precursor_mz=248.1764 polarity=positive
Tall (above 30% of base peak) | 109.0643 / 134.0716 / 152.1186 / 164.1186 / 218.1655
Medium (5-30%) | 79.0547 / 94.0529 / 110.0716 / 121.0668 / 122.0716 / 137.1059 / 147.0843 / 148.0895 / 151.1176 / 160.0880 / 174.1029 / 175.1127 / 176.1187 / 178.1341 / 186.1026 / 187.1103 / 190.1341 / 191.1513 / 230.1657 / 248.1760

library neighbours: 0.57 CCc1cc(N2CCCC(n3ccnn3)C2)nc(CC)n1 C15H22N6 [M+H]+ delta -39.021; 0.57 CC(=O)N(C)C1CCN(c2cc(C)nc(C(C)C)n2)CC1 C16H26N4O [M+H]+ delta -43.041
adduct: [M+H]+
candidate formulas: C11H22FN3O2 (-1.9 ppm), C14H21N3O (+2.7 ppm), C12H26NO2P (-4.0 ppm), C13H26ClNO (-4.7 ppm), C7H18FN9 (+8.9 ppm)
formula: C14H21N3O
fragments: 218.1655 C13H20N3+; 164.1186 C9H14N3+; 152.1186 C8H14N3+
neutral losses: CH2O (formaldehyde) to 218.1655
groups: alcohol, piperidine, pyrrolidine, pyrimidine
smiles: CC(C)Cc1cc(N2CC3CC3(CO)C2)ncn1
name: {3-[6-(2-methylpropyl)pyrimidin-4-yl]-3-azabicyclo[3.1.0]hexan-1-yl}methanol
instrument: Bruker timsTOF Pro 2
collision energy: 40 eV
